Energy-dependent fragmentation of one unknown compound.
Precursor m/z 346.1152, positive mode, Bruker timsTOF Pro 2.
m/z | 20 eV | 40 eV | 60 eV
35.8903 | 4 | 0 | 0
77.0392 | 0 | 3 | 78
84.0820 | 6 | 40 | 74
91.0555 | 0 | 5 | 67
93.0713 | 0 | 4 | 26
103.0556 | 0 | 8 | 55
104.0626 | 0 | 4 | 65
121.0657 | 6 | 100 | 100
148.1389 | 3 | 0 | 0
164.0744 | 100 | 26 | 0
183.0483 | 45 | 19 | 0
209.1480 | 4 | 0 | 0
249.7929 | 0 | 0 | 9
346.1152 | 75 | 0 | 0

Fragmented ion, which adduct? [M+H]+. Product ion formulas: 183.0483 C9H11O2S+, 164.0744 C6H14NO2S+, 104.0626 C8H8+, 77.0392 C6H5+. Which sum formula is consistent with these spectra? C15H23NO4S2. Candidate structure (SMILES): CC(c1ccc(S(C)(=O)=O)cc1)N1CCCC(S(C)(=O)=O)C1.
